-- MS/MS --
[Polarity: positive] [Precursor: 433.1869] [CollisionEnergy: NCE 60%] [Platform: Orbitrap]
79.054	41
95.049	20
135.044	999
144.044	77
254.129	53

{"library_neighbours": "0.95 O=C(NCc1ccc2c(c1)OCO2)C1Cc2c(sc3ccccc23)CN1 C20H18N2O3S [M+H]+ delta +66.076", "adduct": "[M+H]+", "formula": "C24H24N4O4", "precursor_ion": "C24H25N4O4+", "fragments": "254.129 C15H16N3O+, 144.044 C9H6NO+, 135.044 C8H7O2+", "smiles": "CC(C)Cc1nnc(-c2cc3ccccc3n2CC(=O)NCc2ccc3c(c2)OCO3)o1"}
